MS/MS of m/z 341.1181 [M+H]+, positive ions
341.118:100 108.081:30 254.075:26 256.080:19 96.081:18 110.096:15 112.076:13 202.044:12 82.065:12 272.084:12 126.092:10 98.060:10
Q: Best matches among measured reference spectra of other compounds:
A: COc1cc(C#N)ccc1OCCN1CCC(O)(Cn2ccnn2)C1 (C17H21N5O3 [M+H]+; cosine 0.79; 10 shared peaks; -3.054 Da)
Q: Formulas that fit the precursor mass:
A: C12H21FN2O6S (+1.1 ppm), C15H18ClFN4O2 (+1.7 ppm), C8H20F3N4O5P (-4.5 ppm), C18H14F2N4O (-8.1 ppm); 81 CHNOPSFCl formulas within 10 ppm
Q: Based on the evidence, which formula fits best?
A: C15H18ClFN4O2
Q: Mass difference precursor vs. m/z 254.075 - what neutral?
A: C2H5N3O
Q: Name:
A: 1-[2-(2-chloro-4-fluorophenoxy)ethyl]-3-[(1H-1,2,3-triazol-1-yl)methyl]pyrrolidin-3-ol
Q: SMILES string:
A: OC1(Cn2ccnn2)CCN(CCOc2ccc(F)cc2Cl)C1
Q: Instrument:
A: Bruker timsTOF Pro 2
Q: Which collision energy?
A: 20/40/60 eV combined
Q: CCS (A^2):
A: 173.8
